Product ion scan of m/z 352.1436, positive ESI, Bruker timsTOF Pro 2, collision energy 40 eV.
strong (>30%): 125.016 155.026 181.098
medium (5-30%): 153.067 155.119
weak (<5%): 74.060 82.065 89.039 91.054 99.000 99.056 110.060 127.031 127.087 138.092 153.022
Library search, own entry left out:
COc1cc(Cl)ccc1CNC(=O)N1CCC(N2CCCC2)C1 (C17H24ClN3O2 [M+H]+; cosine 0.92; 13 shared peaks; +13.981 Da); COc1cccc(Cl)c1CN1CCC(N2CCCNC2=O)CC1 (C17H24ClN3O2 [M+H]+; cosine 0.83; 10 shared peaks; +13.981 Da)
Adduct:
[M+H]+
Formula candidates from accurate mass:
C9H24Cl2FN7O2 (+3.0 ppm), C17H22ClN3O3 (+3.9 ppm), C9H23F2N5O5S (-7.0 ppm), C16H19F2N5S (+9.7 ppm); 64 CHNOPSFCl formulas within 10 ppm
Neutral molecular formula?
C17H22ClN3O3
Product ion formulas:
181.098 C9H13N2O2+; 155.119 C8H15N2O+; 155.026 C8H8ClO+; 153.067 C7H9N2O2+; 127.087 C6H11N2O+; 127.031 C7H8Cl+; 125.016 C7H6Cl+
Diagnostic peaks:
125.016 = chlorobenzyl
Functional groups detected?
amide; methoxy; urea; benzene ring; aryl chloride
Assigned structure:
COc1cc(Cl)ccc1CNC(=O)N1CC(NC(=O)C2CCC2)C1
